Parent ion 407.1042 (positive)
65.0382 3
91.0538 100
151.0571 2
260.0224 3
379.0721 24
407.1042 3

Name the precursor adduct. [M+H]+. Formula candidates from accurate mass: C20H17F3N2O2S (+1.6 ppm), C16H19N6O3PS (-1.9 ppm), C11H23N2O12P (-4.8 ppm); 107 CHNOPSFCl formulas within 5 ppm. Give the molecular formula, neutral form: C20H17F3N2O2S. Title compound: BETP. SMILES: CC[S+]([O-])c1nc(-c2cccc(OCc3ccccc3)c2)cc(C(F)(F)F)n1. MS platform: Orbitrap ID-X. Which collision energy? NCE 20/30/60 merged.
